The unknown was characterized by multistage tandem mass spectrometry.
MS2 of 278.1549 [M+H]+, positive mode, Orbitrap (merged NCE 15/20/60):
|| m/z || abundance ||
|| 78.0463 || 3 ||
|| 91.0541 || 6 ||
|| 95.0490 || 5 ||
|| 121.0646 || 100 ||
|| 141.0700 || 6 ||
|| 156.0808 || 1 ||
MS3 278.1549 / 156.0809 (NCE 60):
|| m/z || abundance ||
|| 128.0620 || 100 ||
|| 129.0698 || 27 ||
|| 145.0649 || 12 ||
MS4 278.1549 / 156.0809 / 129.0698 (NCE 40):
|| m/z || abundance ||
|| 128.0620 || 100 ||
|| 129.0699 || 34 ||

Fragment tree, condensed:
C19H20NO+, minus C8H10O gives C11H10N+, minus CHN gives C10H9+
1. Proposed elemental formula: C19H19NO
2. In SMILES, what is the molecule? COc1ccc(CNCc2cccc3ccccc23)cc1
3. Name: N-(4-Methoxybenzyl)-1-(naphthalen-1-yl)methanamine
